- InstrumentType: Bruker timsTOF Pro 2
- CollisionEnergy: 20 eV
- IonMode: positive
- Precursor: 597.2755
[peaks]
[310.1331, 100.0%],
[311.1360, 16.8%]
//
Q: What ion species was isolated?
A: [2M+Na]+
Q: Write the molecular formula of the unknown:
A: C16H18FN3O
Q: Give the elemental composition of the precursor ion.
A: C32H36F2N6NaO2+
